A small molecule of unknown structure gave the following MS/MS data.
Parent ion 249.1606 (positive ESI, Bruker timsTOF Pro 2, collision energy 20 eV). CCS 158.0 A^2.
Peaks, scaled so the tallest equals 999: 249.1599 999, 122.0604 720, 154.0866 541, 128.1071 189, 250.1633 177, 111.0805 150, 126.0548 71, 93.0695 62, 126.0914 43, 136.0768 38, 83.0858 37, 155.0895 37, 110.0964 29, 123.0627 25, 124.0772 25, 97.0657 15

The [M+H]+ assignment implies a neutral mass of 249.1606 - 1.0073 = 248.1533 Da.
My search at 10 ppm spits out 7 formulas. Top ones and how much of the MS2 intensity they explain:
C7H20N8S +0.6 ppm, 34%
C14H20N2O2 +3.4 ppm, 86%
C9H21ClN6 +6.9 ppm, 41%
C14H20N2O2 explains m/z 97.0657 as C6H9O+, a fragment for which C9H21ClN6 has no subformula.
Since C14H20N2O2 explains more fragment intensity than any rival, it was chosen (+3.4 ppm, RDBE 6).
Top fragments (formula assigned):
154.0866 C8H12NO2+, loss of C6H9N
128.1071 C7H14NO+, loss of C7H7NO
126.0914 C7H12NO+, loss of C7H9NO
126.0548 C6H8NO2+, loss of C8H13N
122.0604 C7H8NO+, loss of C7H13NO
111.0805 C7H11O+, loss of C7H10N2O
93.0695 C7H9+, loss of C7H12N2O2
Name: 7-(3,5-dimethyl-1H-pyrrole-2-carbonyl)-2-oxa-7-azaspiro[4.4]nonane; Formula: C14H20N2O2; SMILES: Cc1cc(C)c(C(=O)N2CCC3(CCOC3)C2)[nH]1
Other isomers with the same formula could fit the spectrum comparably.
